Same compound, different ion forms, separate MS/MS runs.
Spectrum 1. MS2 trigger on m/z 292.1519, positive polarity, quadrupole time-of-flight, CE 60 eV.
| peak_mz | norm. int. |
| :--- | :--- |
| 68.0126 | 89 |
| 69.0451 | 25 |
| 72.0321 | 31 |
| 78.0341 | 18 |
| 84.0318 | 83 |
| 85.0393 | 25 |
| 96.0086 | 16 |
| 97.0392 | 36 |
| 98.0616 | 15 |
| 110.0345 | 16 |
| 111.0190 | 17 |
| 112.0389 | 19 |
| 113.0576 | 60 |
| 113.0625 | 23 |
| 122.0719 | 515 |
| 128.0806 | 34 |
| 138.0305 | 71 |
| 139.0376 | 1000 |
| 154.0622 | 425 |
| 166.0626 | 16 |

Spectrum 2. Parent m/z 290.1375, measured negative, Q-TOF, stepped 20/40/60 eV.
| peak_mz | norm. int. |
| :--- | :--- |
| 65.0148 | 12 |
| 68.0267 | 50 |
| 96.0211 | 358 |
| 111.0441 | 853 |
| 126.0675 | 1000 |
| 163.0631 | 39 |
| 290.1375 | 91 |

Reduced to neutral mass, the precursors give 291.1446 from 292.1519 as [M+H]+; 291.1448 from 290.1375 as [M-H]-.
FORMULA: C12H17N7O2
FRAGMENTS: from the [M-H]- precursor, 163.0631 C7H7N4O-; 126.0675 C5H8N3O-; 68.0267 C2H2N3-
SMILES: COc1cc(NC(=O)NC2CCCn3ncnc32)n(C)n1
NAME: 3-(3-methoxy-1-methyl-1H-pyrazol-5-yl)-1-{5H,6H,7H,8H-[1,2,4]triazolo[1,5-a]pyridin-8-yl}urea
